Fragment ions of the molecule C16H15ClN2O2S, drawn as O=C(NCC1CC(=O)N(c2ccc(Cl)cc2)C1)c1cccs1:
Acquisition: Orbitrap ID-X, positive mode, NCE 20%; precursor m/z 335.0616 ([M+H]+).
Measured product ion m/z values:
high, > 30 %: m/z 110.990 [C5H3OS+]
mid, 5–30 %: m/z 251.058 [C12H12ClN2O2+],317.051 [C16H14ClN2OS+],335.062 [C16H16ClN2O2S+]
